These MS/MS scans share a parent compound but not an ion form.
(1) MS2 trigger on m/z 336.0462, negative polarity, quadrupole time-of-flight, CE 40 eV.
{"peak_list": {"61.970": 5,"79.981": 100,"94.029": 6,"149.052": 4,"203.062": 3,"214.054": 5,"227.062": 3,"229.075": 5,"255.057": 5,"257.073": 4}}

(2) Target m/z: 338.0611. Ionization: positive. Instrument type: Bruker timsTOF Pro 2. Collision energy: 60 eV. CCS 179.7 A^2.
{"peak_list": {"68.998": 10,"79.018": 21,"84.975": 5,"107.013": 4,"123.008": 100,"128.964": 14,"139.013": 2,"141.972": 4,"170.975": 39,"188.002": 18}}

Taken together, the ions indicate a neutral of 337.0535 from 336.0462 as [M-H]-; 337.0538 from 338.0611 as [M+H]+.
Question: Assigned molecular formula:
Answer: C14H12FN3O4S
Question: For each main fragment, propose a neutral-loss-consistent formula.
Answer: from the [M+H]+ precursor, 128.964 C4HO3S+; 79.018 C5H3O+
Question: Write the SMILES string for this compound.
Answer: Cc1cc(-c2noc(-c3cc(S(N)(=O)=O)c(C)o3)n2)ccc1F
